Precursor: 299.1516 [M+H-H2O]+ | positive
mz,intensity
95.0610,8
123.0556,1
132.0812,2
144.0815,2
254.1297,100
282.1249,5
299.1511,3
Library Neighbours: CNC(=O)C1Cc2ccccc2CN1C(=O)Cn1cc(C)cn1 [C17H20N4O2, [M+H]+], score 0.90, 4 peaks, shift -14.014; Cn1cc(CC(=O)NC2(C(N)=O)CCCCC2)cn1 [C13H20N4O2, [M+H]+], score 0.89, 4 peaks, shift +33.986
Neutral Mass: 316.1535
Formula: C16H20N4O3
Fragments: 282.1249 C16H16N3O2+, 254.1297 C15H16N3O+, 95.0610 C5H7N2+
Neutral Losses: H3N (ammonia) to 282.1249, CH3NO (formamide (or NH3 + CO)) to 254.1297
Smiles: N#Cc1cccc(NC(=O)CN2CCCC(O)(CC(N)=O)C2)c1
Instrument: Bruker timsTOF Pro 2
Collision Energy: 20 eV
Ccs: 165.1
